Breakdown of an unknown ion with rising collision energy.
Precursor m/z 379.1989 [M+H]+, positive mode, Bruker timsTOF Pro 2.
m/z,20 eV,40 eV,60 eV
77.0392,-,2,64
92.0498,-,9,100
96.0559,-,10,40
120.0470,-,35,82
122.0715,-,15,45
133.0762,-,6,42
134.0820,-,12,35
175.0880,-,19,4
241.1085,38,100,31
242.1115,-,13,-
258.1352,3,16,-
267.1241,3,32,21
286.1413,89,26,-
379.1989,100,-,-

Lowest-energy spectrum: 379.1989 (C19H23N8O+) on top. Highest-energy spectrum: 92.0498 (C6H6N+) on top.
Q: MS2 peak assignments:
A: 286.1413 C13H16N7O+, 267.1241 C15H15N4O+, 241.1085 C13H13N4O+, 133.0762 C8H9N2+, 122.0715 C6H8N3+, 96.0559 C4H6N3+, 92.0498 C6H6N+, 77.0392 C6H5+
Q: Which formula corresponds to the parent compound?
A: C19H22N8O
Q: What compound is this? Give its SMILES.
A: c1(NC(=O)c2ccc(N3CCN(Cc4n[nH]c(C)n4)CC3)nn2)ccccc1
Q: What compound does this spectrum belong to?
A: 6-{4-[(5-methyl-1H-1,2,4-triazol-3-yl)methyl]piperazin-1-yl}-N-phenylpyridazine-3-carboxamide
